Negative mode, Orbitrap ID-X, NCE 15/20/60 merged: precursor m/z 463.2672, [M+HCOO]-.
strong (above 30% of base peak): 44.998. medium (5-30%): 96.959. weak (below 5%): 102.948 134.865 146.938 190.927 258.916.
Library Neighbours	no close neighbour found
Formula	C21H34N6O3
Smiles	CCNc1cc(N2CCCC(CCC(=O)N3CCN(C(=O)OCC)CC3)C2)ncn1
